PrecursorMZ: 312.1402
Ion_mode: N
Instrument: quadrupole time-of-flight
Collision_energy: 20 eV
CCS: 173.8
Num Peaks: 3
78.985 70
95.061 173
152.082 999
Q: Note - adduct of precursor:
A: [M-H]-
Q: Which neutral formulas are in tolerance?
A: C19H20FNO2 (-1.1 ppm), C14H23F4NS (-4.0 ppm), C14H23N3O3S (+4.7 ppm); 32 CHNOPSFCl formulas within 10 ppm
Q: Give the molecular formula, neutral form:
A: C14H23N3O3S
Q: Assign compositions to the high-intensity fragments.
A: 152.082 C7H10N3O-, 95.061 C5H7N2-, 78.985 CH3O2S-
Q: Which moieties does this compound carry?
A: amide, sulfone, pyrazole
Q: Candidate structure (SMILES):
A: C1CCCC(S(C)(=O)=O)C1N(C)C(=O)c1cc(CC)n[nH]1
